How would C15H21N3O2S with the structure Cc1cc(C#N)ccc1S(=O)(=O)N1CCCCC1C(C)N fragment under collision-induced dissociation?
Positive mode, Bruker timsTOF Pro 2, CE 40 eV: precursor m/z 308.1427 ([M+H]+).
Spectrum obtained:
mz,intensity
82.0657,10
84.0814,7
89.0391,12
95.0862,4
96.0812,15
110.0970,31
112.1116,4
116.0500,100
144.0562,9
180.0123,10
